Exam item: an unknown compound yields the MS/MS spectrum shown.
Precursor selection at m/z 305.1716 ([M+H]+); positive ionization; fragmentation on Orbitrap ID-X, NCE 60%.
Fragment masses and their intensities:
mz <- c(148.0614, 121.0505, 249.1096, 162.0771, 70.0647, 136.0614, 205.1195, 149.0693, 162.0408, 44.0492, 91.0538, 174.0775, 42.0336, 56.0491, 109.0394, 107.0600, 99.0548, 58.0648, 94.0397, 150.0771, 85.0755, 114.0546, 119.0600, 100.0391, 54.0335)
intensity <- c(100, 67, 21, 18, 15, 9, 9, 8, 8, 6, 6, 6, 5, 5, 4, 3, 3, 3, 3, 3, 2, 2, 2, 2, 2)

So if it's [M+H]+, the molecule itself is 305.1716 - 1.0073 = 304.1643 Da.
9 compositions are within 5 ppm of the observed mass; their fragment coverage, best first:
C14H20N6O2 -1.5 ppm, 91%
C9H21ClN10 +1.3 ppm, 19%
C9H23F3N6S -4.5 ppm, 19%
C13H24N2O6 +2.9 ppm, 15%
Second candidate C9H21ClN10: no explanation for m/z 114.0546. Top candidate C14H20N6O2: C5H8NO2+.
Fragments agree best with C14H20N6O2, which has 8 rings plus double bonds and a -1.5 ppm error.
Explained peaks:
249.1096 C10H13N6O2+, loss of butene (C4H8)
205.1195 C9H13N6+, loss of C5H8O2 (Boc group as isobutene + CO2)
162.0771 C7H8N5+, loss of C7H13NO2
149.0693 C6H7N5+, loss of C8H14NO2
148.0614 C6H6N5+, loss of C8H15NO2
136.0614 C5H6N5+, loss of C9H15NO2
121.0505 C5H5N4+, loss of C9H16N2O2
70.0647 C4H8N+, loss of C10H13N5O2
44.0492 C2H6N+, loss of C12H15N5O2
The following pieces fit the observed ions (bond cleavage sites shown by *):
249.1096 *OC(=O)N(C)C1CN(c2ccc3nncn3n2)C1
205.1195 *N(C)C1CN(c2ccc3nncn3n2)C1
162.0771 *CN(C*)c1ccc2nncn2n1
136.0614 *N(*)c1ccc2nncn2n1
Everything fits CN(C(=O)OC(C)(C)C)C1CN(c2ccc3nncn3n2)C1, a C14H20N6O2 molecule.
Be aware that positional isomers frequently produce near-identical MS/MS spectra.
